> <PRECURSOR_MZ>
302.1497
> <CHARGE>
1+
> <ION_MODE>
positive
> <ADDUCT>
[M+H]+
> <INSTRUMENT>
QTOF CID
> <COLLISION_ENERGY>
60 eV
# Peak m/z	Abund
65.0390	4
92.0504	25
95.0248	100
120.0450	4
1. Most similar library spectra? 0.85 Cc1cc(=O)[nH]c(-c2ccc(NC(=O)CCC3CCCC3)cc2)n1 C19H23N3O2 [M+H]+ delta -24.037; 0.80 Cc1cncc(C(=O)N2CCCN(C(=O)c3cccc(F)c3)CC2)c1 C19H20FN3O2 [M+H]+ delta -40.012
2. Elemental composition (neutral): C16H19N3O3
3. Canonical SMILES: CCC(CC)n1nccc1C(=O)Nc1cccc(C(=O)O)c1
